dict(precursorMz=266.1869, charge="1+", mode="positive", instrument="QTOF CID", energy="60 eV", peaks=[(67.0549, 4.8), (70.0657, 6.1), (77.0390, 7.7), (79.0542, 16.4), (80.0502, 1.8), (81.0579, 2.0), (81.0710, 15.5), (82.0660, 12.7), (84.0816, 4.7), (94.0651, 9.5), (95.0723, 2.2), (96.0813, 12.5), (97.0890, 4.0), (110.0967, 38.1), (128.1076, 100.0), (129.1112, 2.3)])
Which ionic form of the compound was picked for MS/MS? [M+H]+. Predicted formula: C14H23N3O2. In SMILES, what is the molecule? OCC1CCCN(Cc2nc(C3CCCC3)no2)C1.
